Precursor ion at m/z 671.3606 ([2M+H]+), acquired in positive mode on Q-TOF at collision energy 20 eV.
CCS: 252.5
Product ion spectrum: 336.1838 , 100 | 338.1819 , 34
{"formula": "C18H26ClN3O"}
